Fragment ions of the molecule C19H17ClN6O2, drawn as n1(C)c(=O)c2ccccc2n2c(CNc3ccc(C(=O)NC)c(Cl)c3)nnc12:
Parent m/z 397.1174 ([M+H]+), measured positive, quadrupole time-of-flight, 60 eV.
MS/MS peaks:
+++ 30-100%: m/z 116.0500 [C8H6N+] / 144.0450 [C9H6NO+] / 201.0772 [C10H9N4O+]
++ 5-30%: m/z 130.0290 [C8H4NO+] / 130.0660 / 185.0711 / 197.0482 [C9H10ClN2O+] / 213.0777 [C11H9N4O+]
Collision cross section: 191.8
